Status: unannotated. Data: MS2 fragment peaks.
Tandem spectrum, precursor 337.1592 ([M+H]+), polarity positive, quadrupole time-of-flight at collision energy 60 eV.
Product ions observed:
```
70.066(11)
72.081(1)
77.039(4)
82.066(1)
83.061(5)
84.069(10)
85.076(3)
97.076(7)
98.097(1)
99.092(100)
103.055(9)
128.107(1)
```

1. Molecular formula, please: C17H24N2O3S
2. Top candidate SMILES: C=Cc1ccc(S(=O)(=O)N2CCN(CC3CCOC3)CC2)cc1
